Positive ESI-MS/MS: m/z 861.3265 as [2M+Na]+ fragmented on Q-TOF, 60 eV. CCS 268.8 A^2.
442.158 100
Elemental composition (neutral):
C19H20F3N7O
Which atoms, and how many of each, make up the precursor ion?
C38H40F6N14NaO2+
